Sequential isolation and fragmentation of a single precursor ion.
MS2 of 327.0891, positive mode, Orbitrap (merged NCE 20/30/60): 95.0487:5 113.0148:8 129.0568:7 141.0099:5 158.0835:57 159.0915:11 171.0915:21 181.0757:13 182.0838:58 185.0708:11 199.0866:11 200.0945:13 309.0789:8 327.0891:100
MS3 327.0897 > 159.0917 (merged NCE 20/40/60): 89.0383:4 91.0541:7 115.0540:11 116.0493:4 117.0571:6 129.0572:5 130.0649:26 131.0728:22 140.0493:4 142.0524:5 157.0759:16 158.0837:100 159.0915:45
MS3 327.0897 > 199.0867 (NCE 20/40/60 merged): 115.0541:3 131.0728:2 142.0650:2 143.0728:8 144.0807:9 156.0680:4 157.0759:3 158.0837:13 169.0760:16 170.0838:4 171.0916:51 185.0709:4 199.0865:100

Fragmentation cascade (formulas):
C18H16ClN2O2+ -(C8H5ClO2)-> C10H11N2+
C18H16ClN2O2+ -(C6H5ClO)-> C12H11N2O+
{"adduct": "[M+H]+", "formula": "C18H15ClN2O2", "smiles": "Cc1ccc2cccc(NC(=O)COc3ccccc3Cl)c2n1"}
